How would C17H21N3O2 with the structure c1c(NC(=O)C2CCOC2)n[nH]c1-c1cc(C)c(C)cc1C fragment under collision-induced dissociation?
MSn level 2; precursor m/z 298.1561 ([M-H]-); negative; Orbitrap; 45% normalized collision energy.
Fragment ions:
# Product m/z,Rel. Int.,Annotation
298.1559,3,C17H20N3O2-
280.1449,3,C17H18N3O-
268.1450,24,C16H18N3O-
226.0980,34,C13H12N3O-
212.1187,5,C13H14N3-
200.1187,100,C12H14N3-
108.0214,3,
